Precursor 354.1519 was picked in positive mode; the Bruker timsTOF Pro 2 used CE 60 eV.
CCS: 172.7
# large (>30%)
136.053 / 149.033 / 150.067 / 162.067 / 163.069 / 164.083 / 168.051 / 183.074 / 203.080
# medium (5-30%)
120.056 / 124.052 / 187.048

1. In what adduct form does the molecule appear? [M+H]+
2. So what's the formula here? C16H18F3N5O
3. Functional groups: aniline nitrogen; imidazole; trifluoromethyl
4. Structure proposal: O=c1c(NCC2CCc3nc(C(F)(F)F)cn3C2)nccn1C1CC1
